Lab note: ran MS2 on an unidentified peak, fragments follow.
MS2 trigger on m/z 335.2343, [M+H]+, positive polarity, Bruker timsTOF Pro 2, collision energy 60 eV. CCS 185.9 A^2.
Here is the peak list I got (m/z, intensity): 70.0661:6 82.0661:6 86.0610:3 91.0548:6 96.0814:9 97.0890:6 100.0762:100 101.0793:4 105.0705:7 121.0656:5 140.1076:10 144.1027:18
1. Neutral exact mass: 334.2256
2. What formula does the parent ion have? C19H31N2O3+
3. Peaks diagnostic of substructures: 100.0762 = methylene-morpholinium
4. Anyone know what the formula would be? C19H30N2O3
5. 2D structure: Cc1ccc(OC2CCN(CC(O)CN3CCOCC3)CC2)cc1
